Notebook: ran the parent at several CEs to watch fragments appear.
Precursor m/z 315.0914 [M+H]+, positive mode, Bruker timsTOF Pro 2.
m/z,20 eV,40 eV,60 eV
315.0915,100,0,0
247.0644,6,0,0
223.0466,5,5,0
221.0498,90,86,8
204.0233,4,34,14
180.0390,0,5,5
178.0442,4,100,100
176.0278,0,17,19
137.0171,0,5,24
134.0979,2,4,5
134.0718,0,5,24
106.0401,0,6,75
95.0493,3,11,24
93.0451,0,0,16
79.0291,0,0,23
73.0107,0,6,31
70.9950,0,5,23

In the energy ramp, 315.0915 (C15H15N4O2S+) starts as the base peak and 178.0442 (C8H8N3S+) ends as it.
Fragments: 221.0498 C9H9N4OS+; 204.0233 C9H6N3OS+; 178.0442 C8H8N3S+; 176.0278 C8H6N3S+; 137.0171 C6H5N2S+; 95.0493 C6H7O+; 79.0291 C4H3N2+
Formula: C15H14N4O2S
Smiles: Cc1nc(-c2ncccn2)sc1C(=O)NC(C)c1ccco1
